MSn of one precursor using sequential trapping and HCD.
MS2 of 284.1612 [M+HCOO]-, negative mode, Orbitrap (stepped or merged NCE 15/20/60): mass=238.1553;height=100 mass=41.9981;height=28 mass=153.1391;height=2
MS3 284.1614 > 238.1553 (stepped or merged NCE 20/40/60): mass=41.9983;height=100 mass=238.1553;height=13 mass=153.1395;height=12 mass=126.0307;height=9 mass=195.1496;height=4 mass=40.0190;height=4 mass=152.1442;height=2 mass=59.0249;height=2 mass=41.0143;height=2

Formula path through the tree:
C13H22N3O4- -(CH2O2)-> C12H20N3O2-
Question: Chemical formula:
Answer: C12H21N3O2
Question: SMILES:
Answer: CCCCCCCCNc1cc(=O)[nH]c(=O)[nH]1
